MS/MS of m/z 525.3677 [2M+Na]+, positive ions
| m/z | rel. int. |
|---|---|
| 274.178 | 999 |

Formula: C15H25NO2
Precursor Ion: C30H50N2NaO4+
Instrument: Bruker timsTOF Pro 2
Collision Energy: 20 eV
Ccs: 239.6
